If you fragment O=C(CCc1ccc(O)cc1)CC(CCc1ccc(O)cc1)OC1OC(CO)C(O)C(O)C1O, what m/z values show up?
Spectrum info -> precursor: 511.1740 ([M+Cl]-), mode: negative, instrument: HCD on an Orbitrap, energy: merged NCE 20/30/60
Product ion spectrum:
large [over 30%]: [295.1319, 179.0557]
medium [5 to 30%]: [83.0499, 89.0243, 189.0917, 59.0136, 71.0136, 119.0349]
